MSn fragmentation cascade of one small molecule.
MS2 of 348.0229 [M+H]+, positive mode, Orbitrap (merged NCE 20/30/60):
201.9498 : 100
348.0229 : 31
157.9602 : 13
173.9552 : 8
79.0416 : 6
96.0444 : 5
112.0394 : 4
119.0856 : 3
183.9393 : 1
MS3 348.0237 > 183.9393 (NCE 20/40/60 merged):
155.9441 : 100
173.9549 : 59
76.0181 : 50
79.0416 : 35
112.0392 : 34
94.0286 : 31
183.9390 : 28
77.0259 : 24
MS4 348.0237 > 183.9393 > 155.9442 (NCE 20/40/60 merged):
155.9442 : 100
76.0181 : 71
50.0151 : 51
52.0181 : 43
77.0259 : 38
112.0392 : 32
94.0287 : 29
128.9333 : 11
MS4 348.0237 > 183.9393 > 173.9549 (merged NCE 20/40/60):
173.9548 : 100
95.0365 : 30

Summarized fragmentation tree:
C16H15BrNO3+ -(C10H12O2)-> C6H3BrNO+ -(CO)-> C5H3BrN+
Q: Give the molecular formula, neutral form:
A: C16H14BrNO3
Q: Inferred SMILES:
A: Cc1ccc(C(=O)C(C)OC(=O)c2ccc(Br)cn2)cc1
Q: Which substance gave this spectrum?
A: 1-(4-methylphenyl)-1-oxopropan-2-yl 5-bromopyridine-2-carboxylate
